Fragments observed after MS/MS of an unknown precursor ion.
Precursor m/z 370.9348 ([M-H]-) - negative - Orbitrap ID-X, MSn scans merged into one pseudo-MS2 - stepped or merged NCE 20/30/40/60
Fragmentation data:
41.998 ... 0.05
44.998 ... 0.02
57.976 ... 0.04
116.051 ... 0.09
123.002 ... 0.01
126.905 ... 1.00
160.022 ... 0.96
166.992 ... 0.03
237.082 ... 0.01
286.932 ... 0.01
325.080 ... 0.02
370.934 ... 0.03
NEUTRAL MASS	371.9429
DIAGNOSTIC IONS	126.905 = iodide, 41.998 = cyanate
FORMULA	C12H9IN2O2S
RDBE	9
GROUPS	amide, benzene ring, thiophene
SMILES	N(NC(=O)c1ccccc1I)C(=O)c1cccs1
